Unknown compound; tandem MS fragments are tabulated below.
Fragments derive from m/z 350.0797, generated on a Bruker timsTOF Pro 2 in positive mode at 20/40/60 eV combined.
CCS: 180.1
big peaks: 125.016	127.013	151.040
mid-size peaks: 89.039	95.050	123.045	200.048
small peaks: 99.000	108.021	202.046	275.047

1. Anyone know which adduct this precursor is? [M+H]+
2. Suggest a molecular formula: C17H16ClNO5
3. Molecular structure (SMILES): COc1ccc(O)c(C(=O)N(CC(=O)O)Cc2ccc(Cl)cc2)c1
